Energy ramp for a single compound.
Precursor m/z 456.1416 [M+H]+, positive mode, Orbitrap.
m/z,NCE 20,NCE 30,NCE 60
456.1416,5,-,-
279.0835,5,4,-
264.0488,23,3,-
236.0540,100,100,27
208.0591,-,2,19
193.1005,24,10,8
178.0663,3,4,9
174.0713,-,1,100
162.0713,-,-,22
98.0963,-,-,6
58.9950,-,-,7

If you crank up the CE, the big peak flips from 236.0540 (C12H11FNOS+) to 174.0713 (C11H9FN+).
{"formula": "C20H26FN3O4S2", "smiles": "CS(=O)(=O)NCC1CCCCN1C(=O)C1CSC2(c3ccc(F)cc3)CCC(=O)N12"}
